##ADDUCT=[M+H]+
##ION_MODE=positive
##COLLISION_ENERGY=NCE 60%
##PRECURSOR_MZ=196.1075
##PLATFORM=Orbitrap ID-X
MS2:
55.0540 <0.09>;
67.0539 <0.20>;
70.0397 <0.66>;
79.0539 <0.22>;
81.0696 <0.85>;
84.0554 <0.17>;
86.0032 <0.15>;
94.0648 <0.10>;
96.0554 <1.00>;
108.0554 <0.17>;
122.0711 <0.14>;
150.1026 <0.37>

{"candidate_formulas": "C9H13N3O2 (-2.8 ppm)", "formula": "C9H13N3O2", "fragments": "150.1026 C8H12N3+, 108.0554 C5H6N3+, 96.0554 C4H6N3+, 84.0554 C3H6N3+, 81.0696 C6H9+, 79.0539 C6H7+, 70.0397 C2H4N3+, 67.0539 C5H7+", "neutral_losses": "CH2O2 (formic acid (or H2O + CO)) to 150.1026", "smiles": "O=C(O)C1CCC(c2ncn[nH]2)CC1"}
